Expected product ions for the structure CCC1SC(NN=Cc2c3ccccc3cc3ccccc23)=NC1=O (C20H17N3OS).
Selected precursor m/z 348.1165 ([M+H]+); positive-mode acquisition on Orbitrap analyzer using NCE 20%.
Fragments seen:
69.0333/2 [C4H5O+] | 142.0433/13 [C5H8N3S+] | 145.0430/39 [C5H9N2OS+] | 170.0383/63 [C6H8N3OS+] | 179.0855/3 [C14H11+] | 204.0809/100 [C15H10N+] | 348.1164/38 [C20H18N3OS+]
